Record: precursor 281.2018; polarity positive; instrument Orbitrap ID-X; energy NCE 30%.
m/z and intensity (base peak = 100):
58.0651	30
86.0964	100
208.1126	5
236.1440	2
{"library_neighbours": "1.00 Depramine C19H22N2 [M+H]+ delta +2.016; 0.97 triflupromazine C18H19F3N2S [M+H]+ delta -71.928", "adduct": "[M+H]+", "formula": "C19H24N2", "precursor_ion": "C19H25N2+", "diagnostic_ions": "58.0651 = dimethyliminium", "class": "Benzazepines / Dibenzazepines", "smiles": "CN(C)CCCN1c2ccccc2CCc2ccccc21", "name": "imipramine"}
